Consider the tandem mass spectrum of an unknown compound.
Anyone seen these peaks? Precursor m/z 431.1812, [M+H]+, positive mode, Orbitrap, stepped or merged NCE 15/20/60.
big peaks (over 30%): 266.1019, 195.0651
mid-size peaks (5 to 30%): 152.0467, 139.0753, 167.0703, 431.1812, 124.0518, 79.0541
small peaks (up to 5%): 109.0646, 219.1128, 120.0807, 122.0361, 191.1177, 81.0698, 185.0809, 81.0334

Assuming [M+H]+, subtracting the adduct gives 431.1812 - 1.0073 = 430.1739 Da for the neutral.
5 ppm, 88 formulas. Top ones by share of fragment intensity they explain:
C22H26N2O7 -0.2 ppm, 100%
C15H26N8O5S -1.8 ppm, 100%
C17H27ClN6O5 +1.8 ppm, 100%
C16H27N6O6P +2.2 ppm, 100%
Coverage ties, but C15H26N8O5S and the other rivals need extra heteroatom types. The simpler C22H26N2O7 is right (-0.2 ppm; RDBE 11).
Taking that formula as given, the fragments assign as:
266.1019 C13H16NO5+, loss of C9H11NO2
195.0651 C10H11O4+, loss of C12H16N2O3
167.0703 C9H11O3+, loss of C13H16N2O4
152.0467 C8H8O3+, loss of C14H19N2O4
139.0753 C8H11O2+, loss of C14H16N2O5
124.0518 C7H8O2+, loss of C15H19N2O5
79.0541 C6H7+, loss of C16H20N2O7
Answer: C22H26N2O7, COc1cc(C(=O)NCCC(=O)NC(Cc2ccccc2)C(=O)O)cc(OC)c1OC
